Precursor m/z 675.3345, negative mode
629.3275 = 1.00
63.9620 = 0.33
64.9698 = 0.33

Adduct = [M+HCOO]-
Formula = C32H47FN6O4S
Precursor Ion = C33H48FN6O6S-
Neutral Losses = CH2O2 (formic acid from the adduct) to 629.3275
Smiles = CCN(C(=O)c1cc(F)ccc1Oc1cncnc1N1CC2(CCN(CC3CCC(NS(=O)(=O)CC)CC3)CC2)C1)C(C)C
Instrument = Orbitrap ID-X, MSn scans merged into one pseudo-MS2
Collision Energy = NCE 15/20/40/60 merged
